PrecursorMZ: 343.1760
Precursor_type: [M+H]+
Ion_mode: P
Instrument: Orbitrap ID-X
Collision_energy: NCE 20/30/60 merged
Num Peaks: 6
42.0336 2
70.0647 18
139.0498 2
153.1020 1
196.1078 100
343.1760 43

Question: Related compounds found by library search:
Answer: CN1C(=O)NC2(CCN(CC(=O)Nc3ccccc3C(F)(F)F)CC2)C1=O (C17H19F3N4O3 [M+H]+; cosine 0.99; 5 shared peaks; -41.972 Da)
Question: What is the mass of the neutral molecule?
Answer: 342.1692
Question: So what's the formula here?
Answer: C18H22N4O3
Question: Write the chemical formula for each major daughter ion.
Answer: 196.1078 C9H14N3O2+, 70.0647 C4H8N+
Question: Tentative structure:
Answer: c12ccccc1CCN2C(=O)CN1CCC2(CC1)NC(=O)N(C)C2=O
